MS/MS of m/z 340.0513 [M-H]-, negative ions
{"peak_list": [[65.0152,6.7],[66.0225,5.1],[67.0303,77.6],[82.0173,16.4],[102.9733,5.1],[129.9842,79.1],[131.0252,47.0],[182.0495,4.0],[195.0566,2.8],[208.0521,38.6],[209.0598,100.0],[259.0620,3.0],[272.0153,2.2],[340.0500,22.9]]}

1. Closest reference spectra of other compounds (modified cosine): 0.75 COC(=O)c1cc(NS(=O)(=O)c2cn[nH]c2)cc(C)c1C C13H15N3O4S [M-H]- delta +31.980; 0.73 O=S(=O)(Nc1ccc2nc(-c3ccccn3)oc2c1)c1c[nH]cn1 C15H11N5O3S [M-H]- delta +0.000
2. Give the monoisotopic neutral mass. 341.0583
3. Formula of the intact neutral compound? C15H11N5O3S
4. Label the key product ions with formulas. 208.0521 C12H6N3O-; 131.0252 C7H3N2O-; 67.0303 C3H3N2-; 66.0225 C3H2N2-; 65.0152 C3HN2-
5. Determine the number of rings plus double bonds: 13
6. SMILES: O=S(=O)(Nc1ccc2nc(-c3ccccn3)oc2c1)c1cn[nH]c1
7. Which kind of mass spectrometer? Bruker timsTOF Pro 2
8. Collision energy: 40 eV
9. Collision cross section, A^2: 182.4
